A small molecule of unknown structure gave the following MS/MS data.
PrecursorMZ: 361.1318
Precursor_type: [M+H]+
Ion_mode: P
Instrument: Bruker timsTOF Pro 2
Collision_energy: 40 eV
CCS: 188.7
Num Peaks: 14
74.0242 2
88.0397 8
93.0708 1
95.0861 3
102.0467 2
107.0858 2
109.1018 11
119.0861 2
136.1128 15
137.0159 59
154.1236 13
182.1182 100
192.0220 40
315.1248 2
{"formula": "C19H21ClN2O3", "groups": "carboxylic acid; tertiary amine; benzene ring; pyrrolidine; aryl chloride", "smiles": "O=C(O)C1CC2CCCCC2N1Cc1ncc(-c2cccc(Cl)c2)o1"}
